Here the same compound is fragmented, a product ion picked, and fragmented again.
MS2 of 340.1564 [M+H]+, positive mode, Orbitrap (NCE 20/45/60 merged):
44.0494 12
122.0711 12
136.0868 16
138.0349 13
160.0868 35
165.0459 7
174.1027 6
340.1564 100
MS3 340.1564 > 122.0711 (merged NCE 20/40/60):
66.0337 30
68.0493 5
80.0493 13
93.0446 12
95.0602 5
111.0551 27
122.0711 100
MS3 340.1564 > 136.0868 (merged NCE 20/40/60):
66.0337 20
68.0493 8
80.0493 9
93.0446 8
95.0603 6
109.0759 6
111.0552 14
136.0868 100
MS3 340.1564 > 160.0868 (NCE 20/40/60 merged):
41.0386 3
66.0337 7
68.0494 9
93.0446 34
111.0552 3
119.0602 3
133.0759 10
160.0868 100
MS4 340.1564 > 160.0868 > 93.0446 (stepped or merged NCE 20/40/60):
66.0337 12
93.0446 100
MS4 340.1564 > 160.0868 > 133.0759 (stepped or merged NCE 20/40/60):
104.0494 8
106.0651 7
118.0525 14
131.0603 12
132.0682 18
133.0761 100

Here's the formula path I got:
C18H19FN5O+ -(C12H11FN2O)-> C6H8N3+
C18H19FN5O+ -(C11H9FN2O)-> C7H10N3+
C18H19FN5O+ -(C9H9FN2O)-> C9H10N3+ -(C4H5N)-> C5H5N2+
C18H19FN5O+ -(C9H9FN2O)-> C9H10N3+ -(CHN)-> C8H9N2+
Formula	C18H18FN5O
Smiles	Cc1ccnc(N2CC3CN(c4nc5ccc(F)cc5o4)CC3C2)n1
